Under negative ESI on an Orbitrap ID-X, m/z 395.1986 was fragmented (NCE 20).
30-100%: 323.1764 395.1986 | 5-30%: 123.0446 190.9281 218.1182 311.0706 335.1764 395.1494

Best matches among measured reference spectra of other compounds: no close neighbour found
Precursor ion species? [M-H]-
So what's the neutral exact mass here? 396.2049
Candidate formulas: C18H31F3N2O2S (+0.1 ppm), C16H34ClN4O3P (+0.4 ppm), C16H25F5N6 (-0.5 ppm), C23H28N2O4 (+2.4 ppm), C17H30F2N2O6 (-3.3 ppm); 35 CHNOPSFCl formulas within 5 ppm
Identify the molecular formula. C23H28N2O4
Can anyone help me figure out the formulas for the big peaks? 335.1764 C21H23N2O2-; 323.1764 C20H23N2O2-; 123.0446 C7H7O2-
Proposed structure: COc1ccccc1OC(C)C(=O)Nc1cccc(C(=O)N2CCC(C)CC2)c1
